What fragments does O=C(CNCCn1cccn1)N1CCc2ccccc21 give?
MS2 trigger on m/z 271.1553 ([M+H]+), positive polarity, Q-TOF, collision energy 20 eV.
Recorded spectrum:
strong (>30%): 124.0874 [C6H10N3+] 203.1187 [C12H15N2O+] 271.1559 [C15H19N4O+]
medium (5-30%): 132.0813 [C9H10N+]
weak (<5%): 120.0812 [C8H10N+]
